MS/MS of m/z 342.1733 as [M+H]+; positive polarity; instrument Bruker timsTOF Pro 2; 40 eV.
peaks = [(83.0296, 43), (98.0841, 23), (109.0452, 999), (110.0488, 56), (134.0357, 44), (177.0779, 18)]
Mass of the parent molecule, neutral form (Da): 341.1652. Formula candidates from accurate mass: C17H27NO4S (-0.2 ppm), C15H21F2N5O2 (-0.9 ppm), C18H20FN5O (+2.4 ppm), C14H25F2NO6 (+3.0 ppm); 37 CHNOPSFCl formulas within 10 ppm. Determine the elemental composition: C18H20FN5O. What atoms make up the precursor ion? C18H21FN5O+. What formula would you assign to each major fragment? 134.0357 C6H4N3O+, 109.0452 C7H6F+. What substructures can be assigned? amide; tertiary amine; nitrile; benzene ring; pyrazole; aryl fluoride. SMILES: c1(C#N)c(C(=O)N2CCCN(Cc3ccc(F)cc3)CC2)cnn1C.
